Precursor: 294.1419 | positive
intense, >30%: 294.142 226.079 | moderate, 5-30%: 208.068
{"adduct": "[M+H]+", "formula": "C15H17F2N3O", "smiles": "OCCN(c1cnc2cc(F)c(F)cc2n1)C1CCCC1", "name": "2-[cyclopentyl(6,7-difluoroquinoxalin-2-yl)amino]ethan-1-ol", "instrument": "Bruker timsTOF Pro 2", "collision_energy": "20 eV", "ccs": "164.6"}
